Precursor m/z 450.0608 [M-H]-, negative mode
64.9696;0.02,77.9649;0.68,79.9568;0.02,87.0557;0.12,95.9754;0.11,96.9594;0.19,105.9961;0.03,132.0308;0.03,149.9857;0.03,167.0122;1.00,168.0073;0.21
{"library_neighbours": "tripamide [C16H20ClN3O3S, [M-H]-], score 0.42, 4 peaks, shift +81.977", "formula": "C13H18ClN7O7S", "fragments": "96.9594 HO4S-; 95.9754 H2NO3S-; 87.0557 C3H7N2O-; 77.9649 NO2S-", "rdbe": "8", "class": "Purine nucleosides", "smiles": "O=C(NS(=O)(=O)OCC1OC(n2cnc3c(N)nc(Cl)nc32)C(O)C1O)C(C)N", "name": "Ascamycin", "instrument": "Orbitrap ID-X", "collision_energy": "NCE 60"}
